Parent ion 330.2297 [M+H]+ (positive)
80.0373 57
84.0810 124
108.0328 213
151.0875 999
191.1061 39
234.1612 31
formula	C18H27N5O
fragments	234.1612 C13H20N3O+; 191.1061 C10H13N3O+; 151.0875 C8H11N2O+; 84.0810 C5H10N+; 80.0373 C4H4N2+
groups	amide, pyrrolidine, pyrazole
smiles	Cc1cc(C)n(CC2CCCN2C(=O)c2cc(CC(C)C)n[nH]2)n1
instrument	Bruker timsTOF Pro 2
collision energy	60 eV
ccs	186.7
